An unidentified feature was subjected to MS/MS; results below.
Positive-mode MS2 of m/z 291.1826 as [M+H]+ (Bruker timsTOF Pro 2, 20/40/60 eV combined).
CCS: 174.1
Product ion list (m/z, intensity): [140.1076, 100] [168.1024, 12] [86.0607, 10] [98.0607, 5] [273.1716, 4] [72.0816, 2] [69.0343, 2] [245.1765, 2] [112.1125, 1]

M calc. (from [M+H]+): 291.1826 - 1.0073 = 290.1753 Da
Formula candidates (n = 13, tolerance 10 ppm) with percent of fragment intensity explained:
C12H23FN4O3 -0.3 ppm, 100%
C13H27N2O3P -2.1 ppm, 100%
C15H22N4O2 +3.6 ppm, 100%
Result: C15H22N4O2 (+3.6 ppm, RDBE 7). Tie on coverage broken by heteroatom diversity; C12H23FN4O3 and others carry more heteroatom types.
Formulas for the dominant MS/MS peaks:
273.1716 C15H21N4O+, loss of water (H2O)
168.1024 C9H14NO2+, loss of C6H9N3
140.1076 C8H14NO+, loss of C7H9N3O
98.0607 C5H8NO+, loss of C10H15N3O
86.0607 C4H8NO+, loss of C11H15N3O
Give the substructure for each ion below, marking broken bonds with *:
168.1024 *C(=O)C(C(C)C)N1CCCC1=O
140.1076 *C(C(C)C)N1CCCC1=O
86.0607 *N1CCCC1=O
The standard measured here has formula C15H22N4O2 and structure CC(C)C(C(=O)Nc1cc(C2CC2)n[nH]1)N1CCCC1=O.
Some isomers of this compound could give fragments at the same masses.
